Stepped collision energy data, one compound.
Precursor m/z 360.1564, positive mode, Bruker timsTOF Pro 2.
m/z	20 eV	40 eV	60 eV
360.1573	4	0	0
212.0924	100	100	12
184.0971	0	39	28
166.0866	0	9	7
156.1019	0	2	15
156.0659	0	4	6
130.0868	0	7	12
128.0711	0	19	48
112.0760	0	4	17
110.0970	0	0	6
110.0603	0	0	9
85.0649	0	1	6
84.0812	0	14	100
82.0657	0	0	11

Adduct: [M+H]+
Fragments: 184.0971 C9H14NO3+, 156.1019 C8H14NO2+, 130.0868 C6H12NO2+, 128.0711 C6H10NO2+, 112.0760 C6H10NO+, 84.0812 C5H10N+, 82.0657 C5H8N+
Formula: C18H21N3O5
Smiles: COc1ccc(-c2noc(CCC(=O)N3CCC(C)(C(=O)O)C3)n2)cc1
